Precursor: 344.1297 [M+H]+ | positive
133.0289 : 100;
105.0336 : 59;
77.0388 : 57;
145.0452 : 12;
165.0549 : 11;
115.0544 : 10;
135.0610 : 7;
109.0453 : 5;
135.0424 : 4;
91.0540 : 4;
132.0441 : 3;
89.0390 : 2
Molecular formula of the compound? C19H18FNO4. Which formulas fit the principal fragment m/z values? 165.0549 C9H9O3+, 145.0452 C10H6F+, 133.0289 C8H5O2+, 105.0336 C7H5O+, 77.0388 C6H5+. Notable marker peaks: 109.0453 = fluorobenzyl; 105.0336 = benzoyl; 91.0540 = benzyl/tropylium; 77.0388 = phenyl. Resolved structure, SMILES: COc1ccc(CNC(=O)C2CC2c2cccc(F)c2)cc1C(=O)O. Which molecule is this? 5-({[2-(3-fluorophenyl)cyclopropyl]formamido}methyl)-2-methoxybenzoic acid. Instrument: Bruker timsTOF Pro 2. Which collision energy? 60 eV. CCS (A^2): 187.1.
